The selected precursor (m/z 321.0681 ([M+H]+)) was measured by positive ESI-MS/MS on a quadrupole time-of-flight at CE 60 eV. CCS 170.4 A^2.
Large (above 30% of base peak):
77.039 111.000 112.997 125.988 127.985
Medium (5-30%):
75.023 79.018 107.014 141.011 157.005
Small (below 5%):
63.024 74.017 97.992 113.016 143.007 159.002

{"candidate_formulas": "C11H9FN8OS (+1.3 ppm), C10H22ClO5PS (-1.8 ppm), C11H14F5O3P (+2.3 ppm), C12H17ClN2O4S (+3.3 ppm), C15H10F6O (-8.6 ppm); 94 CHNOPSFCl formulas within 10 ppm", "formula": "C12H17ClN2O4S", "smiles": "CNC(=O)CN(CC)S(=O)(=O)c1ccc(OC)c(Cl)c1"}
